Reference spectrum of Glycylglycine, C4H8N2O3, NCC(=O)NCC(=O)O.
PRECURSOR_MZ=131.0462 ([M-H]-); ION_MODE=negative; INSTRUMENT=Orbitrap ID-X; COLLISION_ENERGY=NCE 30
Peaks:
74.024 999 C2H4NO2-
87.056 615 C3H7N2O-
58.029 410 C2H4NO-
85.040 138 C3H5N2O-
131.046 67 C4H7N2O3-
